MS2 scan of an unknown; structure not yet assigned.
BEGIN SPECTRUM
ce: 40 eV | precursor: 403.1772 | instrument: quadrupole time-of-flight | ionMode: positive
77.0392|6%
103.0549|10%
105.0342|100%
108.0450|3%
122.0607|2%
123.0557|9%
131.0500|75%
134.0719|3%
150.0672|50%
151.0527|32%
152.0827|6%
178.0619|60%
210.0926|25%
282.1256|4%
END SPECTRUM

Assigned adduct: [M+H]+. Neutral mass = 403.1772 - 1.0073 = 402.1699 Da.
Formula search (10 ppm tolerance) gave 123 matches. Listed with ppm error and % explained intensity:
C10H21F3N10O4 0.0 ppm, 100%
C16H22N10OS +0.1 ppm, 100%
C20H23FN4O4 -1.0 ppm, 100%
C23H22N4O3 +1.8 ppm, 100%
Equal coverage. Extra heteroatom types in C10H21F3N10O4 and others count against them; C23H22N4O3 stands (+1.8 ppm, RDBE 15).
Observed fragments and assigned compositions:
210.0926 C14H12NO+, loss of C9H11N3O2
178.0619 C8H8N3O2+, loss of C15H15NO
152.0827 C7H10N3O+, loss of C16H13NO2
150.0672 C7H8N3O+, loss of C16H15NO2
131.0500 C9H7O+, loss of C14H16N4O2
123.0557 C6H7N2O+, loss of C17H16N2O2
105.0342 C7H5O+, loss of C16H18N4O2; benzoyl
103.0549 C8H7+, loss of C15H16N4O3
77.0392 C6H5+, loss of C17H18N4O3; phenyl
Fragment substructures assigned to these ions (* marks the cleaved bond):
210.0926 *C(NC(=O)c1ccccc1)c1ccccc1
178.0619 *C(=O)N1CCc2nc[nH]c(=O)c2C1
152.0827 *N1CCc2nc[nH]c(=O)c2C1
150.0672 *N1CCc2nc[nH]c(=O)c2C1
Conclusion: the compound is O=C(NC(CC(=O)N1CCc2nc[nH]c(=O)c2C1)c1ccccc1)c1ccccc1, formula C23H22N4O3.
Note: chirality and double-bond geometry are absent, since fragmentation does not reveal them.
